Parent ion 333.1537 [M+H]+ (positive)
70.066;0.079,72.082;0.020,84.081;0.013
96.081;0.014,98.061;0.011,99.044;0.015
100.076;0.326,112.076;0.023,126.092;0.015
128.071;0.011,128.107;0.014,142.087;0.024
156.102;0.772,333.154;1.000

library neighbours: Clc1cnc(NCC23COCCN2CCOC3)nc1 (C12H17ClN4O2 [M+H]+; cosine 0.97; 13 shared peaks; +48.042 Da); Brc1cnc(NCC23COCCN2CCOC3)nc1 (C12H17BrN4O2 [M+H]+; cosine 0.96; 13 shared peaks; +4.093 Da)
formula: C14H19F3N4O2
fragments: 156.102 C8H14NO2+, 100.076 C5H10NO+, 70.066 C4H8N+
smiles: Cc1cc(C(F)(F)F)nc(NCC23COCCN2CCOC3)n1
instrument: Bruker timsTOF Pro 2
collision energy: stepped 20/40/60 eV
ccs: 164.8
